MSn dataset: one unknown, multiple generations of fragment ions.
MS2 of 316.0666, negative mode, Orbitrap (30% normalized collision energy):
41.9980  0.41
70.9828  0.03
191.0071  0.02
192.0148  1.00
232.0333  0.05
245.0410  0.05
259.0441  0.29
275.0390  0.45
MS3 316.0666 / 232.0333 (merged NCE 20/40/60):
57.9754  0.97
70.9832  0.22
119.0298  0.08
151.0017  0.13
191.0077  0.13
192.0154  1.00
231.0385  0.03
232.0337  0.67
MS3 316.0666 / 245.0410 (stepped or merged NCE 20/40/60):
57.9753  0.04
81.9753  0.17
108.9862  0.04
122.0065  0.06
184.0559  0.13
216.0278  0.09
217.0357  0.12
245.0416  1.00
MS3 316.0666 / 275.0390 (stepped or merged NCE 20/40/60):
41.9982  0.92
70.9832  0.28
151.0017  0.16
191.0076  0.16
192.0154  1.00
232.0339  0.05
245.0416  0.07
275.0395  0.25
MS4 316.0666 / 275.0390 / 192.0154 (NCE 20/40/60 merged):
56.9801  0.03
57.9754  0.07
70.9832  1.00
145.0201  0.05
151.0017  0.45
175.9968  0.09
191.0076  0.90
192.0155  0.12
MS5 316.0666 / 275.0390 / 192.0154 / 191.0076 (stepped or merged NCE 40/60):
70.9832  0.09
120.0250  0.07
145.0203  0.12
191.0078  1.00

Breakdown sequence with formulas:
C14H11FN5OS-, minus C3H4N2O gives C11H7FN3S-
C14H11FN5OS-, minus C2H3N gives C12H8FN4OS-, minus C3H3N2O gives C9H5FN2S-, minus H gives C9H4FN2S-
In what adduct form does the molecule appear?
[M-H]-
Write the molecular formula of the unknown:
C14H12FN5OS
Top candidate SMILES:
CC(=NNc1nc(-c2ccc(F)cc2)cs1)c1nonc1C
